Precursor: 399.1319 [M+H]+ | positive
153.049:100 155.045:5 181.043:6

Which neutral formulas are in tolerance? C20H22N4OS2 (+2.8 ppm), C18H26Cl2F2O3 (+4.8 ppm), C16H28Cl2F4S (+5.4 ppm), C9H26Cl2FN8O2P (-7.8 ppm), C11H21F2N8O2PS (+8.1 ppm); 175 CHNOPSFCl formulas within 10 ppm. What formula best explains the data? C20H22N4OS2. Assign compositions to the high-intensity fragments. 181.043 C8H9N2OS+; 153.049 C7H9N2S+. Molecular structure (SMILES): Cc1ccc(Cc2sc(NC(=O)C3CCCN3c3nccs3)nc2C)cc1. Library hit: N-{4-methyl-5-[(4-methylphenyl)methyl]-1,3-thiazol-2-yl}-1-(1,3-thiazol-2-yl)pyrrolidine-2-carboxamide. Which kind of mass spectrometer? Bruker timsTOF Pro 2. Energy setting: 40 eV. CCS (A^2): 199.3.
